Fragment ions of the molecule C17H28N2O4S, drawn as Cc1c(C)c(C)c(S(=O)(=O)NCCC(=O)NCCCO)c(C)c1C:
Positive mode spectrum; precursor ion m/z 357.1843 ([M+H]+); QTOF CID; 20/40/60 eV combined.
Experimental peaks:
MZ 357.1847, abundance 3, ann C17H29N2O4S+
MZ 339.1739, abundance 4, ann C17H27N2O3S+
MZ 209.0596, abundance 70
MZ 195.0848, abundance 4, ann C11H15OS+
MZ 167.0492, abundance 7
MZ 147.1178, abundance 100, ann C11H15+
MZ 145.1020, abundance 3, ann C11H13+
MZ 138.0226, abundance 3, ann C3H8NO3S+
MZ 132.0940, abundance 8, ann C10H12+
MZ 131.0857, abundance 3, ann C10H11+
MZ 129.1030, abundance 57, ann C6H13N2O+
MZ 119.0863, abundance 26
MZ 117.0705, abundance 14
MZ 116.0624, abundance 3
MZ 115.0549, abundance 3
MZ 112.0765, abundance 12, ann C6H10NO+
MZ 107.0860, abundance 3
MZ 105.0705, abundance 11
MZ 100.0764, abundance 28, ann C5H10NO+
MZ 91.0549, abundance 10
